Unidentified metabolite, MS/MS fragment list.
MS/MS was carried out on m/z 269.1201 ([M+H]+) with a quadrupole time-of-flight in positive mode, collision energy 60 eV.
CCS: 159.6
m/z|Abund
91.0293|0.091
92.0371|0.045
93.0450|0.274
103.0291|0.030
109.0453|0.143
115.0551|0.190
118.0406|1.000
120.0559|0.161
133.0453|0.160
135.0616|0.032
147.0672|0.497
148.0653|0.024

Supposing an [M+H]+ ion, M works out to 269.1201 - 1.0073 = 268.1128 Da.
Considering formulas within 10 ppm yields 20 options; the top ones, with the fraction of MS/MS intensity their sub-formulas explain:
C15H13FN4 +1.5 ppm, 99%
C12H14F2N4O -2.8 ppm, 99%
C10H16N6OS +8.2 ppm, 87%
Tied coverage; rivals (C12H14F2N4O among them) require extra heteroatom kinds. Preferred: C15H13FN4, +1.5 ppm, RDBE 11.
So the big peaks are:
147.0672 C7H7N4+, loss of C8H7F
135.0616 C9H8F+, loss of C6H6N4
133.0453 C9H6F+, loss of C6H8N4
120.0559 C6H6N3+, loss of C9H8FN
118.0406 C6H4N3+, loss of C9H10FN
115.0551 C9H7+, loss of C6H7FN4
109.0453 C7H6F+, loss of C8H8N4; fluorobenzyl
Fragment-to-structure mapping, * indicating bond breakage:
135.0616 *CCc1cccc(F)c1C*
133.0453 *CCc1cccc(F)c1C*
120.0559 *c1ncnc2[nH]ccc12
118.0406 *c1ncnc2[nH]ccc12
Conclusion: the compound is Fc1cccc2c1CN(c1ncnc3[nH]ccc13)CC2, formula C15H13FN4.
